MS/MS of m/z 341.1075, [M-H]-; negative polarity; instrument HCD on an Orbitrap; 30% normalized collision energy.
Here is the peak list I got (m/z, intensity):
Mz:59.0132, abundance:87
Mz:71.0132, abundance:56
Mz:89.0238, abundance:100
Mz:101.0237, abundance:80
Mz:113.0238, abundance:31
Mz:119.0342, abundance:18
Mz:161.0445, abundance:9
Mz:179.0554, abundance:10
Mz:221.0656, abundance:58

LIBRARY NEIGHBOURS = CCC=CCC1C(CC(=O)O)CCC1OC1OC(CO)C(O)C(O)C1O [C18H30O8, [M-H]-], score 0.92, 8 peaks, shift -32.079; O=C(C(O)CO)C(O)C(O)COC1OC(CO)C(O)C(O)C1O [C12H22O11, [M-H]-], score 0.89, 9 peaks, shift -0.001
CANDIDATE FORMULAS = C17H15F5N2 (-2.2 ppm), C25H14N2 (-2.7 ppm), C12H22O11 (-4.2 ppm); 38 CHNOPSFCl formulas within 5 ppm
FORMULA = C12H22O11
FRAGMENTS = 221.0656 C8H13O7-; 101.0237 C4H5O3-; 89.0238 C3H5O3-; 71.0132 C3H3O2-; 59.0132 C2H3O2-
DIAGNOSTIC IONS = 113.0238 = hexuronic-acid or hexose ring fragment; 59.0132 = acetate or sugar cross-ring ion
CLASS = Organic oxygen compounds > Organooxygen compounds
GROUPS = alcohol; glycoside
SMILES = OCC1OC(OCC2OC(O)C(O)C(O)C2O)C(O)C(O)C1O
NAME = melibiose
